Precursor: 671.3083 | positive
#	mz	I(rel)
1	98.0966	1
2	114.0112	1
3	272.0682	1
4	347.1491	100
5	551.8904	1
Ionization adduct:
[2M+Na]+
Formula:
C18H20N4O2
Precursor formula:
C36H40N8NaO4+
Identity:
4-(3-cyclopropyl-1-ethyl-1H-pyrazole-5-carbonyl)-1-methyl-1,2,3,4-tetrahydroquinoxalin-2-one
Putative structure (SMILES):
CCn1nc(C2CC2)cc1C(=O)N1CC(=O)N(C)c2ccccc21
Which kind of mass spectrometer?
Bruker timsTOF Pro 2
CE:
60 eV
CCS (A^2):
262.1
